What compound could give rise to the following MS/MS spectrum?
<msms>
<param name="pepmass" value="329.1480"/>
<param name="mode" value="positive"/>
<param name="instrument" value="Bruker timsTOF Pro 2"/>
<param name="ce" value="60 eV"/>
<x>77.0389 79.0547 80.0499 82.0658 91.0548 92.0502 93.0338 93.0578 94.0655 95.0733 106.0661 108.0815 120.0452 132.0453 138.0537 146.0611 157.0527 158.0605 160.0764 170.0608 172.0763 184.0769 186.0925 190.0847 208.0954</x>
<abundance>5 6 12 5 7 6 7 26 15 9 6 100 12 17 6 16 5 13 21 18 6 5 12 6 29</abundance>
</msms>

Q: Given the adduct [M+H]+, what is the neutral mass? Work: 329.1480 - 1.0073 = 328.1407 Da.
Mass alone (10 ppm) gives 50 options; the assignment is C16H19F3N2O2, error +2.6 ppm, RDBE 7.
What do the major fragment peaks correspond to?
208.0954 C9H13F3NO+, loss of C7H7NO
190.0847 C9H11F3N+, loss of C7H9NO2
172.0763 C11H10NO+, loss of C5H10F3NO
158.0605 C10H8NO+, loss of C6H12F3NO
95.0733 C6H9N+, loss of C10H11F3NO2
94.0655 C6H8N+, loss of C10H12F3NO2
93.0578 C6H7N+, loss of C10H13F3NO2
80.0499 C5H6N+, loss of C11H14F3NO2
79.0547 C6H7+, loss of C10H13F3N2O2
Structural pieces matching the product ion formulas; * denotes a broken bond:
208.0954 *C1CCN(CC(O)CC(F)(F)F)CC1
190.0847 *C1CCN(CC(*)CC(F)(F)F)CC1
95.0733 *CN1CCC(*)CC1
94.0655 *CN1CCC(*)CC1
Assigned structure FC(F)(F)CC(O)CN1CCC(c2nc3ccccc3o2)CC1; molecular formula C16H19F3N2O2.
